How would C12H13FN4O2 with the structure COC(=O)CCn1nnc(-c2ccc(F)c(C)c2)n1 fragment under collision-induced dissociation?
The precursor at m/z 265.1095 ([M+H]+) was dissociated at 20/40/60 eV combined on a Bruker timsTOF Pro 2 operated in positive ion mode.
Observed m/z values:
83.0298 = 3
87.0446 = 64 <C4H7O2+>
96.0377 = 2 <C6H5F+>
109.0452 = 9 <C7H6F+>
121.0453 = 3
122.0529 = 7
134.0405 = 3
136.0564 = 27
151.0676 = 3
163.0669 = 2
179.0733 = 16 <C8H8FN4+>
193.0892 = 4 <C9H10FN4+>
222.0930 = 2
265.1104 = 100 <C12H14FN4O2+>
Collision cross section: 158.9
